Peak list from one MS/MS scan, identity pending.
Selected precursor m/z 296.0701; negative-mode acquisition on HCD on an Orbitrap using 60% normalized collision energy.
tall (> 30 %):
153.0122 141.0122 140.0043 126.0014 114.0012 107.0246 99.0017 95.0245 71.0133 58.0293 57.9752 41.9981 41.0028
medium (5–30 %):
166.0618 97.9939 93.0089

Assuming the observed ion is [M-H]-, M is 296.0701 + 1.0073 = 297.0774 Da.
23 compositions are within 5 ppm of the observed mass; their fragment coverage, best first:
C7H16ClN7O2S -0.3 ppm, 100%
C12H15N3O4S -3.2 ppm, 100%
C10H17F2N3OS2 -2.5 ppm, 92%
C11H17ClFNO5 -1.9 ppm, 55%
Tie-break: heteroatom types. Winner C12H15N3O4S (-3.2 ppm, RDBE 7); runner-up C7H16ClN7O2S needs more element kinds.
Fragments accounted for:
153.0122 C6H5N2OS-, loss of C6H9NO3
141.0122 C5H5N2OS-, loss of C7H9NO3
140.0043 C5H4N2OS-, loss of C7H10NO3
126.0014 C5H4NOS-, loss of C7H10N2O3
114.0012 C4H4NOS-, loss of C8H10N2O3
99.0017 C3H3N2S-, loss of C9H11NO4
95.0245 C4H3N2O-, loss of C8H11NO3S
71.0133 C3H3O2-, loss of C9H11N3O2S
41.0028 C2HO-, loss of C10H13N3O3S
Which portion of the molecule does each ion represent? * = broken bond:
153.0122 *Nc1ncc(C2(*)COC2)s1
99.0017 *Nc1ncc(*)s1
95.0245 *NC(=O)C1CN(*)C1
71.0133 *C1(O)COC1
Formula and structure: C12H15N3O4S; CC(=O)N1CC(C(=O)Nc2ncc(C3(O)COC3)s2)C1
